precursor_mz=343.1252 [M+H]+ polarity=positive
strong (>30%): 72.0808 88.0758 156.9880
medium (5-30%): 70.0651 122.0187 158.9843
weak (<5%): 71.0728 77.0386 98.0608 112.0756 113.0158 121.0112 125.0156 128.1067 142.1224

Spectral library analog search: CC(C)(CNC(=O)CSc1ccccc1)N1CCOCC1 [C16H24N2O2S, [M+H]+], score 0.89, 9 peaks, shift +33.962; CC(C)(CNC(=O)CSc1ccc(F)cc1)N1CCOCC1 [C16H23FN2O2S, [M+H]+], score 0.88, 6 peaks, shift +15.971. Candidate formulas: C16H23ClN2O2S (+3.1 ppm), C19H19FN2OS (-6.7 ppm), C9H20ClFN8OS (+7.6 ppm); 75 CHNOPSFCl formulas within 10 ppm. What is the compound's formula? C16H23ClN2O2S. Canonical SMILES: Clc1ccc(SCC(=O)NCC(C)(C)N2CCOCC2)cc1. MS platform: Bruker timsTOF Pro 2. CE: 60 eV. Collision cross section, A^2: 175.2.
